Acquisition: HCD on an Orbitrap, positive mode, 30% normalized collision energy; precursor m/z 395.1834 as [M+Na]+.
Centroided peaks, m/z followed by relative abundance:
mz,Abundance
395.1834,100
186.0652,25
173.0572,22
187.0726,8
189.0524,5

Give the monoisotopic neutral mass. 372.1937. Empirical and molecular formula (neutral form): C22H28O5. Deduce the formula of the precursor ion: C22H28NaO5+. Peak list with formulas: 189.0524 C9H10NaO3+, 187.0726 C10H12NaO2+, 186.0652 C10H11NaO2+, 173.0572 C9H10NaO2+. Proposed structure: C=CCc1ccc(OC(C)Cc2cc(OC)c(OC)c(OC)c2)c(OC)c1.
